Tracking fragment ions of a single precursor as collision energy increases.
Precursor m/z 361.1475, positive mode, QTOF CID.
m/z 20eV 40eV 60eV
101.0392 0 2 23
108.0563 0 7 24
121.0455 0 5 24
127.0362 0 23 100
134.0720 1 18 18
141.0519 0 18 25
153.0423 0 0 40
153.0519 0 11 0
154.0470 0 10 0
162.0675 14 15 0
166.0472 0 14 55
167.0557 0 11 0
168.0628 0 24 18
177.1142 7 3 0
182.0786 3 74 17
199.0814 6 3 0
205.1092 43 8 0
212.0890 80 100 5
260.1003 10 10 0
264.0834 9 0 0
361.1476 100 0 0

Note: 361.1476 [C18H19F2N4O2+] is the top peak at low CE, replaced by 127.0362 [C7H5F2+] once the energy is high.
{"adduct": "[M+H]+", "formula": "C18H18F2N4O2", "smiles": "Cn1cc(-c2cc(CN3CCOC(c4ccc(F)cc4F)C3)on2)cn1"}
